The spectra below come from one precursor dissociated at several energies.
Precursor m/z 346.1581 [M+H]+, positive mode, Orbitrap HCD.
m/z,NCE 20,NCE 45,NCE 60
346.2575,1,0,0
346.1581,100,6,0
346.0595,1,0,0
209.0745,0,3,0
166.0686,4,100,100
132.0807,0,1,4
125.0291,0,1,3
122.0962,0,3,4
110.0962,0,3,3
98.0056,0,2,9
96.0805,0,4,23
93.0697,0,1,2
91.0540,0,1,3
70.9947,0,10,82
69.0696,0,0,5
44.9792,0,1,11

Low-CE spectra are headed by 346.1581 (C18H24N3O2S+); high-CE spectra are headed by 166.0686 (C9H12NS+).
FRAGMENTS: 166.0686 C9H12NS+, 96.0805 C6H10N+
FORMULA: C18H23N3O2S
SMILES: O=C1NC(C2CC2)(C2CC2)C(=O)N1Cc1csc(C2CCCC2)n1
